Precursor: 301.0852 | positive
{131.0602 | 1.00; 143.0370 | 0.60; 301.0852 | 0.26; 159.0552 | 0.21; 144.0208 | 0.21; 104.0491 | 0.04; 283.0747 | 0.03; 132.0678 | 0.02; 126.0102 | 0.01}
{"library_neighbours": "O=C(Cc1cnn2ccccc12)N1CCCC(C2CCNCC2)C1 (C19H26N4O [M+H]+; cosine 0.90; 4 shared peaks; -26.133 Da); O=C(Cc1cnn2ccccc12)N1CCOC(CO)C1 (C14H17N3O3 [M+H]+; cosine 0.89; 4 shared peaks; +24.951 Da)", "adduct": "[M+H]+", "candidate_formulas": "C15H13ClN4O (+0.4 ppm), C15H12F4O2 (+1.9 ppm), C13H9FN6O2 (+2.7 ppm), C11H14FN4O3P (-2.8 ppm); 27 CHNOPSFCl formulas within 5 ppm", "formula": "C15H13ClN4O", "smiles": "O=C(Cc1c[nH]c2ncccc12)NCc1cc(Cl)ccn1", "instrument": "Orbitrap ID-X", "collision_energy": "merged NCE 20/30/60"}
